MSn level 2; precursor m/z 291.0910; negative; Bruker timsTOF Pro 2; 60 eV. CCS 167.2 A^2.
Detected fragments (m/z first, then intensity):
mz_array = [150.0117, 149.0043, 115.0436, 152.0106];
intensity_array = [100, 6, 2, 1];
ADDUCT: [M-H]-
NEUTRAL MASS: 292.0979
CANDIDATE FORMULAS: C15H17ClN2O2 (+1.4 ppm), C13H13FN4O3 (+3.8 ppm), C9H18F2O8 (+4.5 ppm), C13H13F5N2 (-5.5 ppm); 43 CHNOPSFCl formulas within 10 ppm
FORMULA: C15H17ClN2O2
PRECURSOR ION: C15H16ClN2O2-
FRAGMENTS: 150.0117 C8H5ClN-; 149.0043 C8H4ClN-
NAME: 3-chloro-2-(2,2-dimethylmorpholine-4-carbonyl)-1H-indole
SMILES: CC1(C)CN(C(=O)c2[nH]c3ccccc3c2Cl)CCO1
